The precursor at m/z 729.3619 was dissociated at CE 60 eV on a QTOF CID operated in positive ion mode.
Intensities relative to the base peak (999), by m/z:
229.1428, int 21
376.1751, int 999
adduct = [2M+Na]+
neutral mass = 353.1852
formula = C19H23N5O2
fragments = 376.1751 C19H23N5NaO2+
smiles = O=C1CCCC(C(=O)NC2CCCN(c3cnc4ccccc4n3)C2)N1
